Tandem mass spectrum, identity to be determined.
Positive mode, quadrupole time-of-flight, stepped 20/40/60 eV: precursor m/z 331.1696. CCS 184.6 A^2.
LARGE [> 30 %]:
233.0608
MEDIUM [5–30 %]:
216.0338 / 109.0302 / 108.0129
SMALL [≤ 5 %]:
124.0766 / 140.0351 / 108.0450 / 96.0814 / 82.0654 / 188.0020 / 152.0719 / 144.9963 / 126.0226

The [M+H]+ assignment implies a neutral mass of 331.1696 - 1.0073 = 330.1623 Da.
formula_candidates=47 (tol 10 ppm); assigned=C15H26N2O4S; error=+3.0 ppm; rdbe=4
Fragment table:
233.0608 C8H13N2O4S+, loss of C7H14
216.0338 C8H10NO4S+, loss of C7H17N
124.0766 C7H10NO+, loss of C8H17NO3S
108.0129 C2H6NO2S+, loss of C13H21NO2
Parts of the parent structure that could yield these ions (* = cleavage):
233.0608 *NC(=O)c1cc(S(=O)(=O)N(C)C)oc1C
216.0338 *C(=O)c1cc(S(=O)(=O)N(C)C)oc1C
108.0129 *S(=O)(=O)N(C)C
Final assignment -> 5-(dimethylsulfamoyl)-N-(3-ethylpentan-3-yl)-2-methylfuran-3-carboxamide, C15H26N2O4S, CCC(CC)(CC)NC(=O)c1cc(S(=O)(=O)N(C)C)oc1C
